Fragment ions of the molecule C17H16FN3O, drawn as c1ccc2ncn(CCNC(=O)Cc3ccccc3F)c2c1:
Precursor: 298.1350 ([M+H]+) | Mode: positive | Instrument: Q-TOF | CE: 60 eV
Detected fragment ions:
83.0292,8; 109.0450,100 = C7H6F+; 119.0606,8 = C7H7N2+
CCS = 162.3
